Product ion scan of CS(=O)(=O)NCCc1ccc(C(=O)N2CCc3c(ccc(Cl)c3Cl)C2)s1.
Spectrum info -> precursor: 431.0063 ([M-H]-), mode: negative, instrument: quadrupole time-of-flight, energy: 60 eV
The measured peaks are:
Major (30-100%): 97.0122, 125.0062, 237.9830
Moderate (5-30%): 93.0343, 96.0039, 123.9979
Minor (0-5%): 91.0179, 94.0298, 166.0290, 235.9651, 236.9721, 290.0147
CCS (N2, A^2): 193.1
